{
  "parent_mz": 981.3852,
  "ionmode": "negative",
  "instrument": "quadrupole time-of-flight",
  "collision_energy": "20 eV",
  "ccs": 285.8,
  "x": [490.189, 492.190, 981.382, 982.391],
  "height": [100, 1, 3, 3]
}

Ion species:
[2M-H]-
Formula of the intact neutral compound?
C29H25N5O3
Can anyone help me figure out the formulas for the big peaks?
490.189 C29H24N5O3-
